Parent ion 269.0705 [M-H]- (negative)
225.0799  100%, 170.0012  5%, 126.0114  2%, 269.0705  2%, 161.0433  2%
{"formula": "C12H15ClN2O3", "precursor_ion": "C12H14ClN2O3-", "smiles": "CC(C)(C)NC(=O)Nc1ccc(Cl)c(C(=O)O)c1", "instrument": "Orbitrap ID-X", "collision_energy": "NCE 20%"}
